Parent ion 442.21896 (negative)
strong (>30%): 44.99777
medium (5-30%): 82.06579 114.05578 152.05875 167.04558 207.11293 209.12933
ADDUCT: [M+HCOO]-
FORMULA: C19H31N3O6
SMILES: CCCNC(=O)C1OC1C(=O)NC(C(=O)N1CCCC1C(=O)OC)C(C)CC
INSTRUMENT: Orbitrap ID-X
COLLISION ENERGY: NCE 60%
